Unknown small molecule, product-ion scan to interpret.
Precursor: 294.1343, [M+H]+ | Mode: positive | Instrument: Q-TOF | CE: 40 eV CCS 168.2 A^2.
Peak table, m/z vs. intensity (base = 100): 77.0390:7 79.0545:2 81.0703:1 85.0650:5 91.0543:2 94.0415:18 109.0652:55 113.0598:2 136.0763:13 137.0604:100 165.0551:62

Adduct [M+H]+ -> M = 294.1343 - 1.0073 = 293.1270 Da
With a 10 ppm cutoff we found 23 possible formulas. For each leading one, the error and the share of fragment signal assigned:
C8H19N7O3S +0.1 ppm, 100%
C15H19NO5 +2.4 ppm, 100%
C13H16FN5O2 -6.1 ppm, 100%
Fragment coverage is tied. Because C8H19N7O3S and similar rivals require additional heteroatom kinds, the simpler C15H19NO5 is chosen (+2.4 ppm; RDBE 7).
Top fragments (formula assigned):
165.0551 C9H9O3+, loss of C6H11NO2
137.0604 C8H9O2+, loss of C7H11NO3
136.0763 C8H10NO+, loss of C7H10O4
109.0652 C7H9O+, loss of C8H11NO4
94.0415 C6H6O+, loss of C9H14NO4
Taken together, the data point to 2-(4-methoxyphenyl)-2-[(oxan-3-yl)formamido]acetic acid (C15H19NO5; O1CCCC(C(=O)NC(C(=O)O)c2ccc(OC)cc2)C1).
